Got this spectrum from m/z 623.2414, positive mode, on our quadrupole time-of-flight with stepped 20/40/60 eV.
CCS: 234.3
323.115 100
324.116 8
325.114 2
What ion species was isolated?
[2M+Na]+
Composition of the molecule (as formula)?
C12H20N4O3S
